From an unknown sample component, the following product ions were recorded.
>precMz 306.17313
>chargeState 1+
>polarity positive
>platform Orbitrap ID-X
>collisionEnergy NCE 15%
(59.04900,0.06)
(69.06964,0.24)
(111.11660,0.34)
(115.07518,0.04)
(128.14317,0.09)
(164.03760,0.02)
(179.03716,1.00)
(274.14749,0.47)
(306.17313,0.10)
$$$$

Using [M+H]+, the arithmetic 306.17313 - 1.0073 gives 305.1659 Da for M.
Taking C14H27NO4S from the 8 candidates at 5 ppm (-0.7 ppm error, RDBE 2).
Proposed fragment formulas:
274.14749 C13H24NO3S+, loss of methanol (CH4O)
179.03716 C6H11O4S+, loss of C8H17N
128.14317 C8H18N+, loss of C6H10O4S
115.07518 C6H11O2+, loss of C8H17NO2S
111.11660 C8H15+, loss of C6H13NO4S
69.06964 C5H9+, loss of C9H19NO4S
59.04900 C3H7O+, loss of C11H21NO3S
Proposed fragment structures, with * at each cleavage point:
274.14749 *C(=O)C(C)(C)CS(=O)(=O)N1CC(C)CCCC1C
179.03716 *S(=O)(=O)CC(C)(C)C(=O)OC
128.14317 *N1CC(C)CCCC1C
115.07518 *CC(C)(C)C(=O)OC
Pretty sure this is COC(=O)C(C)(C)CS(=O)(=O)N1CC(C)CCCC1C - formula checks out as C14H27NO4S.
